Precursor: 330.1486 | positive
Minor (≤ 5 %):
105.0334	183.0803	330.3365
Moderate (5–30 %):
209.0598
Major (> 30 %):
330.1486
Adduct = [M+H]+
Neutral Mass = 329.1416
Formula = C22H19NO2
Fragments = 209.0598 C14H9O2+
Smiles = CCc1ccccc1NC(=O)c1ccc(C(=O)c2ccccc2)cc1
Name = 4-benzoyl-N-(2-ethylphenyl)benzamide
Instrument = Orbitrap ID-X
Collision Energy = NCE 20
